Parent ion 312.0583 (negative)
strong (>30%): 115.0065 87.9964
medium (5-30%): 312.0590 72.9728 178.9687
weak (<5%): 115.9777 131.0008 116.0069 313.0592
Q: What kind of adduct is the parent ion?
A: [M-H]-
Q: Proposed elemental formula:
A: C13H16ClN3O2S
Q: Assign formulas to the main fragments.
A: 178.9687 C4H4ClN2O2S-, 115.0065 C4H4ClN2-
Q: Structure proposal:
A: S(=O)(=O)(Nc1c(C)cccc1CC)c1c(Cl)cnn1C
Q: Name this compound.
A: 4-chloro-N-(2-ethyl-6-methylphenyl)-1-methyl-1H-pyrazole-5-sulfonamide
Q: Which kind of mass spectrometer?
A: Bruker timsTOF Pro 2
Q: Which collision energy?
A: 40 eV
Q: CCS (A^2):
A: 162.6
